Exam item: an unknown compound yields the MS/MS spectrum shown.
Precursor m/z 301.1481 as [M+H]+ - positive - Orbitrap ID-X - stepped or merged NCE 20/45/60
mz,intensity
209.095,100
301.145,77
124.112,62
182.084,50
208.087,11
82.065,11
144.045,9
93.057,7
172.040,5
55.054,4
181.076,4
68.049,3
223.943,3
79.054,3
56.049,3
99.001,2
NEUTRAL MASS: 300.1409
PRECURSOR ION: C16H21N4S+
FORMULA: C16H20N4S
SMILES: CC1CC(Nc2nc(-c3ccccc3)ns2)CN1C1CC1
NAME: N-(1-cyclopropyl-5-methylpyrrolidin-3-yl)-3-phenyl-1,2,4-thiadiazol-5-amine
